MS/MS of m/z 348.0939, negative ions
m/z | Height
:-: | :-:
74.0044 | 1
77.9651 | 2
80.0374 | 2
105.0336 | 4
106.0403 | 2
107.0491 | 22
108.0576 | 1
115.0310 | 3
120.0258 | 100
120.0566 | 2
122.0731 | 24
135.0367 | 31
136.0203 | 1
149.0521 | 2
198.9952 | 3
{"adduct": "[M-H]-", "neutral_mass": "349.1009", "candidate_formulas": "C9H15F4N5O5 (+0.7 ppm), C15H16FN5O2S (+0.9 ppm), C15H19N5OS2 (-5.5 ppm); 83 CHNOPSFCl formulas within 10 ppm", "formula": "C15H16FN5O2S", "fragments": "120.0258 C7H3FN-", "smiles": "CN1CCN(S(=O)(=O)c2ccc(F)cc2C#N)CC1c1ncc[nH]1", "instrument": "Bruker timsTOF Pro 2", "collision_energy": "60 eV", "ccs": "169.9"}
